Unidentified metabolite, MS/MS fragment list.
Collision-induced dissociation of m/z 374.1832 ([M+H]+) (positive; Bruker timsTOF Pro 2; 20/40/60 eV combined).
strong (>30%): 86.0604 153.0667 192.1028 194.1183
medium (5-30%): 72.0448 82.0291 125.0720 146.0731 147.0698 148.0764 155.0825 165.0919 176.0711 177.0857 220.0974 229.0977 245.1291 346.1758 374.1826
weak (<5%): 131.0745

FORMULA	C18H23N5O4
SMILES	COc1cc2c(cc1OC)CN(C(=O)c1cn(CC(=O)N(C)C)nn1)CC2
NAME	2-[4-(6,7-dimethoxy-1,2,3,4-tetrahydroisoquinoline-2-carbonyl)-1H-1,2,3-triazol-1-yl]-N,N-dimethylacetamide
